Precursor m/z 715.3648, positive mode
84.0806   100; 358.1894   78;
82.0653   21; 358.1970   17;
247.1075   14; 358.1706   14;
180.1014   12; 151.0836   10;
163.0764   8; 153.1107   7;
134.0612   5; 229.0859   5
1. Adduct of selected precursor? [2M+H]+
2. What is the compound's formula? C18H23N5O3
3. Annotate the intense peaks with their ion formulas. 180.1014 C10H14NO2+, 163.0764 C10H11O2+, 134.0612 C8H8NO+, 84.0806 C5H10N+, 82.0653 C5H8N+
4. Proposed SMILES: O=C(NCCc1ccc2c(c1)OCCO2)c1cn(C2CCNCC2)nn1
5. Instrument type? Bruker timsTOF Pro 2
6. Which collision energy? 40 eV
7. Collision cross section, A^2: 259.4
